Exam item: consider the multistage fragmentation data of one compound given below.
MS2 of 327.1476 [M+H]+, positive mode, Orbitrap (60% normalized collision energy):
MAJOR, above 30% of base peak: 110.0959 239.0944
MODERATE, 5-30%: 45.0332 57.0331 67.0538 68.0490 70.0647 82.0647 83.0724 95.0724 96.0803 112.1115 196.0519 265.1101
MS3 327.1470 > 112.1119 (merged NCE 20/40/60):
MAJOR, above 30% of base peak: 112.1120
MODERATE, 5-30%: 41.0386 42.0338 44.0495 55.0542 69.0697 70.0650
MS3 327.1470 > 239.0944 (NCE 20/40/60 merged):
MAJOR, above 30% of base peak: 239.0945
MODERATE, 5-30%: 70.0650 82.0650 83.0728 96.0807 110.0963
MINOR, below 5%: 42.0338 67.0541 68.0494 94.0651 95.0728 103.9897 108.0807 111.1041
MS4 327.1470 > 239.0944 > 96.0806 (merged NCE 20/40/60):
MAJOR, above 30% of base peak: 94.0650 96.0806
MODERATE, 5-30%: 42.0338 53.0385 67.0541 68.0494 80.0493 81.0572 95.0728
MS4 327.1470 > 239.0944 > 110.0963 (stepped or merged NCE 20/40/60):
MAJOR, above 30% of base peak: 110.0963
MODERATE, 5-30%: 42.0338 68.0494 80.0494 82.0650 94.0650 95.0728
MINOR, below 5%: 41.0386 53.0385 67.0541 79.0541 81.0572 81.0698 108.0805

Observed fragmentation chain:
C16H24ClN2O3+ -(C9H10ClNO3)-> C7H14N+
C16H24ClN2O3+ -(C4H8O2)-> C12H16ClN2O+ -(C6H6ClNO)-> C6H10N+
C16H24ClN2O3+ -(C4H8O2)-> C12H16ClN2O+ -(C5H4ClNO)-> C7H12N+
Deduce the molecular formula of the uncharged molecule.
C16H23ClN2O3
Compound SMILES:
Clc1cnccc1OCC1CCN(CC2COCCO2)CC1
